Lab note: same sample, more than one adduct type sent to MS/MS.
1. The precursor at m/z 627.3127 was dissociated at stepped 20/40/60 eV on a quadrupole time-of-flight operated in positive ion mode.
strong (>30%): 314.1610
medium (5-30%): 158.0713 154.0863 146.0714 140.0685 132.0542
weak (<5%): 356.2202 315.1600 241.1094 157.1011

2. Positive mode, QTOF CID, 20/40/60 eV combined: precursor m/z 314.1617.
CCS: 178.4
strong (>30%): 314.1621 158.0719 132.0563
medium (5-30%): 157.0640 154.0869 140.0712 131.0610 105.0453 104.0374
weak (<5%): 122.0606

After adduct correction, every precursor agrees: 313.1527 from 627.3127 as [2M+H]+; 313.1544 from 314.1617 as [M+H]+.
Formula	C16H19N5O2
Fragments	from the [M+H]+ precursor, 158.0719 C9H8N3+; 140.0712 C7H10NO2+; 132.0563 C7H6N3+; 131.0610 C8H7N2+; 105.0453 C6H5N2+
Smiles	CN(C)C(=O)C1CC(=O)N(C2CN(c3ccncc3C#N)C2)C1
